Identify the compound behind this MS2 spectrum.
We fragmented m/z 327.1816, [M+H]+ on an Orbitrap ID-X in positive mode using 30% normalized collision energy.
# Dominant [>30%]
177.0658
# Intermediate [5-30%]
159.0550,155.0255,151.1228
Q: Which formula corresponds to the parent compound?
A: C18H22N4O2
Q: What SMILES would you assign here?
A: Cc1cc(C(=O)N2CCCC(C(=O)NC3CC3)C2)c2[nH]ncc2c1
